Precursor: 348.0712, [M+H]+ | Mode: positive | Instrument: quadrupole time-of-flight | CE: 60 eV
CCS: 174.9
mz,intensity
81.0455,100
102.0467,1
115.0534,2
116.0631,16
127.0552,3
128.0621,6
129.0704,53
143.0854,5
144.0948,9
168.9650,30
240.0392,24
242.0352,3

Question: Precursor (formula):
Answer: C16H19BrN3O+
Question: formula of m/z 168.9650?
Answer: C7H6Br+
Question: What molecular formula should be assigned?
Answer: C16H18BrN3O
Question: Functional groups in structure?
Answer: amide, benzene ring, piperidine, pyrazole, aryl bromide
Question: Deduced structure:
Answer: O=C(Cc1ccn[nH]1)N1CCC(c2ccccc2Br)CC1
